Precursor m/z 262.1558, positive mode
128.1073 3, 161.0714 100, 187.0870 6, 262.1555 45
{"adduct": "[M+H]+", "neutral_mass": "261.1477", "candidate_formulas": "C14H19N3O2 (+3.1 ppm), C9H20ClN7 (+6.3 ppm), C11H23N3O2S (-9.9 ppm); 9 CHNOPSFCl formulas within 10 ppm", "formula": "C14H19N3O2", "precursor_ion": "C14H20N3O2+", "smiles": "OCCCN1CCN(c2nccc3occc23)CC1", "instrument": "Bruker timsTOF Pro 2", "collision_energy": "20 eV", "ccs": "159.8"}
